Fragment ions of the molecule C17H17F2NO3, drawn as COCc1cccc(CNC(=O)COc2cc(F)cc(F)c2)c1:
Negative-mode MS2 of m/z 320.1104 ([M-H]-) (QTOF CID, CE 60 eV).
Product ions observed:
large (above 30% of base peak): [129.016 128.032 89.003]
medium (5-30%): [113.023 93.014 73.009]
small (below 5%): [88.020]
CCS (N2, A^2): 175.1
